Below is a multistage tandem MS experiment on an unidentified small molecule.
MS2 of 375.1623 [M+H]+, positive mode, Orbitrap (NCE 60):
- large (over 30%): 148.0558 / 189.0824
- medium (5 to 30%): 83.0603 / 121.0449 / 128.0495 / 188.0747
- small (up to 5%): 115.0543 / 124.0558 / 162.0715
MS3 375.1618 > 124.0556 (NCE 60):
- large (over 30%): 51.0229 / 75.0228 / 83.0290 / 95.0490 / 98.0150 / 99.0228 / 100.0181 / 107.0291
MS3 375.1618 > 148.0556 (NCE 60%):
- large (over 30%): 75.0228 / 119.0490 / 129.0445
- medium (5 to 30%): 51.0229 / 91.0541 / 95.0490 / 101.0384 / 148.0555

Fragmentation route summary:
C22H20FN4O+ -(C15H13N3O)-> C7H7FN+
C22H20FN4O+ -(C13H13N3O)-> C9H7FN+
Neutral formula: C22H19FN4O. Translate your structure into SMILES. Cn1ccnc1C(NC(=O)C1CC1c1ccc(C#N)cc1)c1ccccc1F.
